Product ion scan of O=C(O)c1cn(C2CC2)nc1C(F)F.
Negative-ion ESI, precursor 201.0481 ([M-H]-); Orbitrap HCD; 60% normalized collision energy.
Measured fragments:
{"ions": [[48.0001,9],[49.0079,5],[50.0031,100],[58.0093,8],[68.0062,5],[89.0391,5],[117.0453,14],[137.0514,11]]}
